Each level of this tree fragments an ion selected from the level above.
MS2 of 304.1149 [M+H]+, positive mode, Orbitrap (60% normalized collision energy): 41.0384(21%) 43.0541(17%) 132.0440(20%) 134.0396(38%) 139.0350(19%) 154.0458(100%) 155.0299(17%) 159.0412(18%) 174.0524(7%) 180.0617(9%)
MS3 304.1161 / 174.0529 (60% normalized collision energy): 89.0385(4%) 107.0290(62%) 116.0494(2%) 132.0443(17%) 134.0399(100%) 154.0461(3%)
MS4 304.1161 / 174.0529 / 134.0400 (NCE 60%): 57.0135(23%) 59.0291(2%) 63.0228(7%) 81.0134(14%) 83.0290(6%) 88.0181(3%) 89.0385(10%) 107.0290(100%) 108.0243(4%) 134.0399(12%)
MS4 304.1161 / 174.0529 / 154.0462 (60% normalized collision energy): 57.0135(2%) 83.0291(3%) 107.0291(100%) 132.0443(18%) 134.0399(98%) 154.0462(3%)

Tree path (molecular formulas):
C14H17F3NO3+, minus C6H10O3 gives C8H7F3N+, minus F2H2 gives C8H5FN+
C14H17F3NO3+, minus C6H10O3 gives C8H7F3N+, minus FH gives C8H6F2N+
Q: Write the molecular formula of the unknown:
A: C14H16F3NO3
Q: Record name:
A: 2-methoxy-N-[(1r,3r)-3-hydroxycyclobutyl]-2-[2-(trifluoromethyl)phenyl]acetamide
Q: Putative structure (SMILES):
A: COC(C(=O)NC1CC(O)C1)c1ccccc1C(F)(F)F
